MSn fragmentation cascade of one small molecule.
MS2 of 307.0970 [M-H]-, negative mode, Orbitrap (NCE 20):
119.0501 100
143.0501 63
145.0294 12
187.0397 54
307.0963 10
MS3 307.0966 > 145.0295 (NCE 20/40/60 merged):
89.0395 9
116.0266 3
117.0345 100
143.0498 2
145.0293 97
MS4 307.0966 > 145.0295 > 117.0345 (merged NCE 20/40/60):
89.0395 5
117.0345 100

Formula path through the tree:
C19H15O4- -(C10H10O2)-> C9H5O2- -(CO)-> C8H5O-
FORMULA	C19H16O4
CLASS	Linear diarylheptanoids
NAME	Bisdemethoxycurcumin
SMILES	O=C(C=Cc1ccc(O)cc1)CC(=O)C=Cc1ccc(O)cc1
REPORTED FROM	Curcuma longa, Curcuma zedoaria, Curcuma mangga, Curcuma xanthorrhiza and others
